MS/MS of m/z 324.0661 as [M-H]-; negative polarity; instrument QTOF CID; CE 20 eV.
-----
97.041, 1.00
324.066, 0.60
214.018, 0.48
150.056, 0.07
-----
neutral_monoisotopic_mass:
325.0732
Which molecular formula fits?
C13H15N3O5S
For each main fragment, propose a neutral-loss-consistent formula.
214.018 C8H8NO4S-, 97.041 C4H5N2O-
Structure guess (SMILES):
COC(=O)c1ccc(S(=O)(=O)NCCc2nc(C)no2)cc1
